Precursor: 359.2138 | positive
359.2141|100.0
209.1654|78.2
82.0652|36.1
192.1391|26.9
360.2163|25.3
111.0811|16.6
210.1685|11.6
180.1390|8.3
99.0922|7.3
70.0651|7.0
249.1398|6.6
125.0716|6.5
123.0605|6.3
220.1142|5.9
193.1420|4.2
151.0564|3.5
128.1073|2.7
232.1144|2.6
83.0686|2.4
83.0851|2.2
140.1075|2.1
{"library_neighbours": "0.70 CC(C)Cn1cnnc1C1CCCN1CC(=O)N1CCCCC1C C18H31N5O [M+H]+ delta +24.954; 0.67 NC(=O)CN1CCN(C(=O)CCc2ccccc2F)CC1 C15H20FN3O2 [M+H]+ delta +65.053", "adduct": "[M+H]+", "neutral_mass": "358.2057", "formula": "C21H27FN2O2", "fragments": "209.1654 C12H21N2O+, 111.0811 C7H11O+, 99.0922 C5H11N2+, 82.0652 C5H8N+, 70.0651 C4H8N+", "groups": "amide; benzene ring; piperidine; pyrrolidine; aryl fluoride", "smiles": "CCCC1CC1C(=O)N1CC2C(C1)C2NC(=O)CCc1ccccc1F", "instrument": "Bruker timsTOF Pro 2", "collision_energy": "20 eV", "ccs": "197.8"}
